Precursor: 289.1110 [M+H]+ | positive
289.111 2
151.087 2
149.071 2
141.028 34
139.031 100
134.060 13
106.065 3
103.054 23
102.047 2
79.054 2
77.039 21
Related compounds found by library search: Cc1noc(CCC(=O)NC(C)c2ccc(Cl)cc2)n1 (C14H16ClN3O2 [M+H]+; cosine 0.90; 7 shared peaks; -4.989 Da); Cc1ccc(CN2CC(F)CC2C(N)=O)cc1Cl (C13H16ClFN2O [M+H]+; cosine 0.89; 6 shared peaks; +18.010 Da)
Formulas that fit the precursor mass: C11H14F2N4O3 (+1.1 ppm), C16H17ClN2O (+2.7 ppm), C9H19F2N2O4P (-4.6 ppm), C14H13FN4O2 (+5.1 ppm), C14H21FOS2 (+6.7 ppm); 37 CHNOPSFCl formulas within 10 ppm
Give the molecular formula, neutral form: C16H17ClN2O
Annotate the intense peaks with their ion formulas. 139.031 C8H8Cl+, 134.060 C8H8NO+, 106.065 C7H8N+, 103.054 C8H7+, 77.039 C6H5+
Substructure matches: amide; secondary amine; benzene ring; aryl chloride
Structure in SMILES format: Cc1ccc(CNCc2cccc(C(N)=O)c2)cc1Cl
Known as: 3-({[(3-chloro-4-methylphenyl)methyl]amino}methyl)benzamide
Instrument: Bruker timsTOF Pro 2
Collision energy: stepped 20/40/60 eV
CCS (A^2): 174.6
